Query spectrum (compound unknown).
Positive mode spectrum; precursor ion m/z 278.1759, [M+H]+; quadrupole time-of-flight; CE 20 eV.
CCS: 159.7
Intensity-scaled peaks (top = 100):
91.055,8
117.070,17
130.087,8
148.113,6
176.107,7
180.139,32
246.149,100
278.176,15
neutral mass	277.1678
formula	C16H23NO3
rdbe	6
smiles	COCC(Cc1ccccc1)N(C)C(=O)C1CCCO1
name	(2S)-N-(1-methoxy-3-phenylpropan-2-yl)-N-methyloxolane-2-carboxamide
